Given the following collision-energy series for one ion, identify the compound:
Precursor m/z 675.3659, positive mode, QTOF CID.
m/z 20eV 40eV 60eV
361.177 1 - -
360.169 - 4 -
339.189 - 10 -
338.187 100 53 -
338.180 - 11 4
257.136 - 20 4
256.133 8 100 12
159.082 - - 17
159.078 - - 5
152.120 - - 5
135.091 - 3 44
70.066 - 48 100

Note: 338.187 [C20H24N3O2+] is the top peak at low CE, replaced by 70.066 [C4H8N+] once the energy is high.
- Adduct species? [2M+H]+
- Key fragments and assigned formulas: 338.187 C20H24N3O2+; 256.133 C16H18NO2+; 159.082 C11H11O+; 135.091 C8H11N2+; 70.066 C4H8N+
- Formula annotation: C20H23N3O2
- Title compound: 2-(5,6-dimethyl-1-benzofuran-3-yl)-1-[2-(1-methyl-1H-pyrazol-4-yl)pyrrolidin-1-yl]ethan-1-one
- Enter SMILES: Cc1cc2occ(CC(=O)N3CCCC3c3cnn(C)c3)c2cc1C
